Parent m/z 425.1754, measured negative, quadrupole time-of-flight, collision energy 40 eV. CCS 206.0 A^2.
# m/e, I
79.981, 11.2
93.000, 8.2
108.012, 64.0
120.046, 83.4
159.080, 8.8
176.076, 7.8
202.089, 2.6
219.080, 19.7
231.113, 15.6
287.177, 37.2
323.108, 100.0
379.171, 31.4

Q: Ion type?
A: [M+HCOO]-
Q: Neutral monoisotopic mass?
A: 380.1770
Q: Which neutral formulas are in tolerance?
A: C19H28N2O4S (+0.6 ppm), C9H24ClF3N10O (-0.8 ppm), C20H24N6S (-2.9 ppm), C12H22F6N6O (+3.3 ppm), C17H25FN6OS (-5.9 ppm); 79 CHNOPSFCl formulas within 10 ppm
Q: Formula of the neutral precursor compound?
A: C19H28N2O4S
Q: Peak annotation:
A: 379.171 C19H27N2O4S-; 323.108 C15H19N2O4S-; 287.177 C17H23N2O2-; 231.113 C13H15N2O2-; 159.080 C11H11O-; 120.046 C7H6NO-; 108.012 C2H6NO2S-; 79.981 H2NO2S-
Q: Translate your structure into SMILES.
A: CCS(=O)(=O)N1CCC(C(=O)NC2CC(C)(C)Oc3ccccc32)CC1
